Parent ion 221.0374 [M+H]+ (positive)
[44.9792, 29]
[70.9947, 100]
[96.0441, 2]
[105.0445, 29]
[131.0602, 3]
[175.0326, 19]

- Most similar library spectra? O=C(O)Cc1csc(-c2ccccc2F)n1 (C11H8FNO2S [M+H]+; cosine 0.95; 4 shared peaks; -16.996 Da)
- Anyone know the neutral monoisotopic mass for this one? 220.0306
- Possible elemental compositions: C7H12ClF3S (+0.4 ppm), C10H8N2O2S (-2.4 ppm), C7H6F2N2O4 (+2.5 ppm), C5H8F4N2OS (+3.5 ppm); 12 CHNOPSFCl formulas within 5 ppm
- Anyone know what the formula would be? C10H8N2O2S
- Main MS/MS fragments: 175.0326 C9H7N2S+
- Proposed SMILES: O=C(O)Cc1csc(-c2ccccn2)n1
- Instrument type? Orbitrap ID-X
- Energy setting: NCE 60%
